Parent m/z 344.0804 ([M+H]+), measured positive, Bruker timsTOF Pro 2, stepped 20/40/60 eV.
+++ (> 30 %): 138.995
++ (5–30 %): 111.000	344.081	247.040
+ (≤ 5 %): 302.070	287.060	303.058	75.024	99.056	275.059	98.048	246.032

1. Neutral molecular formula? C17H14ClN3O3
2. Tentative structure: Cc1noc(COc2ccc(NC(=O)c3ccccc3Cl)cc2)n1
